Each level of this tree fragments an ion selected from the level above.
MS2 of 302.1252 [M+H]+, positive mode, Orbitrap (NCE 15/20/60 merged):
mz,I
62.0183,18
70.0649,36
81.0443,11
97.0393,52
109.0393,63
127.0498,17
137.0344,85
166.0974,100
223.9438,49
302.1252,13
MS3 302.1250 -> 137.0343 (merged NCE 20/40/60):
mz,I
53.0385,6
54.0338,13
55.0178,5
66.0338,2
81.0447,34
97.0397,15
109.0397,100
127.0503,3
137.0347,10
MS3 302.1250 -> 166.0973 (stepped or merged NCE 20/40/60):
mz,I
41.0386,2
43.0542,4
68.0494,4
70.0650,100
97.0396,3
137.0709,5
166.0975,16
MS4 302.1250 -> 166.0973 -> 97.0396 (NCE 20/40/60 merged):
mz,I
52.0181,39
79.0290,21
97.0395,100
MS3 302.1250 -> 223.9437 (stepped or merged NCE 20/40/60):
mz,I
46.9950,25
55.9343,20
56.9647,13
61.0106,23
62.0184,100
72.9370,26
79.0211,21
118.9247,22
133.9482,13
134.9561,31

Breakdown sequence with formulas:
C14H16N5O3+ -(C8H11N3O)-> C6H5N2O2+
C14H16N5O3+ -(C6H4N2O2)-> C8H12N3O+ -(C4H7N)-> C4H5N2O+
Q: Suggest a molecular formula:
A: C14H15N5O3
Q: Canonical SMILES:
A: C1CN(C(=O)Cn2ncccc2=O)CC1Oc1cnccn1
